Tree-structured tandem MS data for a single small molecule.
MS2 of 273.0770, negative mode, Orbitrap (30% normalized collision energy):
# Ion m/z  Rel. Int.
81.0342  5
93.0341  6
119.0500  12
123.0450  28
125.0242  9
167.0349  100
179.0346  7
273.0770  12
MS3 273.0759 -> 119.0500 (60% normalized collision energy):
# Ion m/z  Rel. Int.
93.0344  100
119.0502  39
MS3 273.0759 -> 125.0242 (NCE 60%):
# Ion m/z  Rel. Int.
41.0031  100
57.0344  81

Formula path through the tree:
C15H13O5- -(C7H6O4)-> C8H7O-
C15H13O5- -(C9H8O2)-> C6H5O3-
Adduct: [M-H]-
Formula: C15H14O5
Np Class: Shikimates and Phenylpropanoids; Flavonoids; Chalcones
Name: phloretin
Smiles: O=C(CCc1ccc(O)cc1)c1c(O)cc(O)cc1O
